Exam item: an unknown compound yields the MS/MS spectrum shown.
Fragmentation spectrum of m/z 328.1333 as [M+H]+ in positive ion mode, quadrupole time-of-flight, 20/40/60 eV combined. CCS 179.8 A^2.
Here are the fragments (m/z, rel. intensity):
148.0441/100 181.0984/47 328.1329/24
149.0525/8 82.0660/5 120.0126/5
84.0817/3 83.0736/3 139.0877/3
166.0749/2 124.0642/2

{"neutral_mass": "327.1253", "formula": "C14H21N3O4S", "groups": "amide; sulfone; methoxy; tertiary amine; pyridine", "smiles": "COc1ccc(N(C)C(=O)CC2CS(=O)(=O)CCN2C)cn1", "name": "N-(6-methoxypyridin-3-yl)-N-methyl-2-(4-methyl-1,1-dioxo-1lambda6-thiomorpholin-3-yl)acetamide"}
